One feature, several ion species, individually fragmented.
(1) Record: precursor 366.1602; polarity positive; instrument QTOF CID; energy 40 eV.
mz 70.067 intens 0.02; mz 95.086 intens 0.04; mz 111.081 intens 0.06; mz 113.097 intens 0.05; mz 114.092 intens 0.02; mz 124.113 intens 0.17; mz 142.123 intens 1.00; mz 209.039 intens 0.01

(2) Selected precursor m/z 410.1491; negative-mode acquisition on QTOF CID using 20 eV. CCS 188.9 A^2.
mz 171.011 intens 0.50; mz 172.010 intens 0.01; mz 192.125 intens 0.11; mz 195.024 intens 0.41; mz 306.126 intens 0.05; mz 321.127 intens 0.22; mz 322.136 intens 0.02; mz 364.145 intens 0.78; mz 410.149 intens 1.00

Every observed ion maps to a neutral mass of 365.1529 from 366.1602 as [M+H]+, 365.1509 from 410.1491 as [M+HCOO]-.
Proposed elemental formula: C16H23N5O3S. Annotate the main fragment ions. from the [M+H]+ precursor, 142.123 C8H16NO+, 124.113 C8H14N+, 113.097 C7H13O+, 111.081 C7H11O+, 95.086 C7H11+. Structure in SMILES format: CCC1(CO)CCCN1Cc1nnnn1-c1ccc(S(C)(=O)=O)cc1.
